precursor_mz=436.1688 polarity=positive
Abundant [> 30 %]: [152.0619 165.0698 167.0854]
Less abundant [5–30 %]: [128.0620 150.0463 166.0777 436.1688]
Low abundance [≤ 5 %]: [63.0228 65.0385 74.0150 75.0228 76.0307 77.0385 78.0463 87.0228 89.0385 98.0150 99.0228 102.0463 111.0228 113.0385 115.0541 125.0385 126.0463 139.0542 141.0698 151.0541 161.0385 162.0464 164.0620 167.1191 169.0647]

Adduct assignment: [M+H]+
Formulas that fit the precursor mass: C24H25N3O3S (-0.3 ppm), C23H27ClFNO4 (+0.6 ppm), C17H36ClFNO2PS2 (+4.0 ppm), C16H24ClF2N7O3 (+4.1 ppm); 91 CHNOPSFCl formulas within 5 ppm
Write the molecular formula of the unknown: C24H25N3O3S
Elemental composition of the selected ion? C24H26N3O3S+
Single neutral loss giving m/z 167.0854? C11H15N3O3S
What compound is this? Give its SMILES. Cc1ccc(N2CCCS2(=O)=O)cc1NC(=O)NC(c1ccccc1)c1ccccc1
Instrument: Orbitrap ID-X, MSn scans merged into one pseudo-MS2
Which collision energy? merged NCE 20/30/40/60
